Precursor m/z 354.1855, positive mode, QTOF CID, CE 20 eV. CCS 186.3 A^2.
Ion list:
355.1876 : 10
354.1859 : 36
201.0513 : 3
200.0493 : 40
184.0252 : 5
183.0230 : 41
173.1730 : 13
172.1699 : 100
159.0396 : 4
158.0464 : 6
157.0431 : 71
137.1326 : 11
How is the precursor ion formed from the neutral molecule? [M+H]+. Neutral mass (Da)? 353.1773. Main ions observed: 172.1699 C10H22NO+; 157.0431 C6H9N2OS+; 137.1326 C10H17+. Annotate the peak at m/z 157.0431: C6H9N2OS+. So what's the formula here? C17H27N3O3S. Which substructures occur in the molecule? alcohol, urea, thiazole. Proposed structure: CC1CC(C)(C)CC(CO)(NC(=O)Nc2nc3c(s2)COCC3)C1.
